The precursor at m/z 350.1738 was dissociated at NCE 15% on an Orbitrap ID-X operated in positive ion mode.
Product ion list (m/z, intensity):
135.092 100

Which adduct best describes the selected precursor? [M+H]+
Candidate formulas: C17H24ClN5O (-1.2 ppm), C15H28NO6P (+3.1 ppm), C22H23NO3 (-3.6 ppm), C10H20F5N7O (+4.5 ppm); 23 CHNOPSFCl formulas within 5 ppm
Molecular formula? C17H24ClN5O
What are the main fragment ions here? 135.092 C8H11N2+
Propose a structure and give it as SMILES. c1c(CNC2CC(Cn3cc(Cl)cn3)CC2O)c(C2CC2)nn1C
